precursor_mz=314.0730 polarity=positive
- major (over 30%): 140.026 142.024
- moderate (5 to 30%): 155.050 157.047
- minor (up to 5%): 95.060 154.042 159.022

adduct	[M+H]+
formula	C13H16ClN3O2S
smiles	CCN(c1ccccc1Cl)S(=O)(=O)c1cn(C)c(C)n1
instrument	Bruker timsTOF Pro 2
collision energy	40 eV
ccs	165.4
